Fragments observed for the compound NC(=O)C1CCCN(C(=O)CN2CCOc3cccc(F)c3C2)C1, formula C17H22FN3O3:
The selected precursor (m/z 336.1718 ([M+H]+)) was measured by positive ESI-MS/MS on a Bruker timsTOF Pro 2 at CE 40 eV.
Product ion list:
# Large, 30-100%
180.082 [C10H11FNO+]
# Medium, 5-30%
123.061 [C8H8F+]; 151.056 [C9H8FO+]; 153.071 [C9H10FO+]
# Small, 0-5%
141.103 [C7H13N2O+]
Ion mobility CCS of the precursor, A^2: 175.7
